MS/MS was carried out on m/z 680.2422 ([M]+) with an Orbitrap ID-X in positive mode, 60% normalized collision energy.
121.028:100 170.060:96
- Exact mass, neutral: 680.2424
- Which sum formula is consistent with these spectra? C44H32N4O4
- Elemental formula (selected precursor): C44H32N4O4+
- SMILES: c1cc2[nH]c1c(-c1cccc(O)c1)c1nc(c(-c3cccc(O)c3)c3ccc([nH]3)c(-c3cccc(O)c3)c3nc(c2-c2cccc(O)c2)C=C3)CC1
- Compound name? Temoporfin
